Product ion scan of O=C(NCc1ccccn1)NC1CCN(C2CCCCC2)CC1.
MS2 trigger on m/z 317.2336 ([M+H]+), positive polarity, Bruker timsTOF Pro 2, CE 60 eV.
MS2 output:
82.065 ... 3
83.086 ... 5
84.082 ... 20
92.050 ... 100
109.077 ... 8
127.087 ... 7
135.056 ... 6
CCS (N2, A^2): 179.9
